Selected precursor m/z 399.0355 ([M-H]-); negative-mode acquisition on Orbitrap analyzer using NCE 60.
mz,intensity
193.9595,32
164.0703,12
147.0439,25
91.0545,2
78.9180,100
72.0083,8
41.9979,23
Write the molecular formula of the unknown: C19H17BrN2O3. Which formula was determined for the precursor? C19H16BrN2O3-. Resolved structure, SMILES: O=C(Cn1ccc2c(Br)cccc21)NC(Cc1ccccc1)C(=O)O.
